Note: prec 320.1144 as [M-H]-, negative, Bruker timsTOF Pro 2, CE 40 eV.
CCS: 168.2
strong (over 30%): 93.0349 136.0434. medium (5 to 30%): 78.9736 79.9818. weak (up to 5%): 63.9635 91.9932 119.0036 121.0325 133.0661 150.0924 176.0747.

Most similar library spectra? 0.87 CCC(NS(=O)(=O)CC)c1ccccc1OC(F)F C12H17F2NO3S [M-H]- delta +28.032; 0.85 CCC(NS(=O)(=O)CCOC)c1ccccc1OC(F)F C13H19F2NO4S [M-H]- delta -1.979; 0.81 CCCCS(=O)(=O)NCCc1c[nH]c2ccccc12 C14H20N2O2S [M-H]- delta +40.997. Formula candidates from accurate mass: C12H16ClN9 (-0.1 ppm), C14H21F2NO3S (+2.0 ppm), C8H22F2N5O2PS (+5.3 ppm), C12H15N7O4 (+9.7 ppm), C11H17F2N5O4 (-9.9 ppm); 46 CHNOPSFCl formulas within 10 ppm. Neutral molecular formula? C14H21F2NO3S. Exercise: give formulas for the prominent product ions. 176.0747 C7H14NO2S-, 136.0434 C4H10NO2S-, 93.0349 C6H5O-, 79.9818 H2NO2S-, 78.9736 HNO2S-. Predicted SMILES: CCCCS(=O)(=O)NC(CC)c1ccccc1OC(F)F.
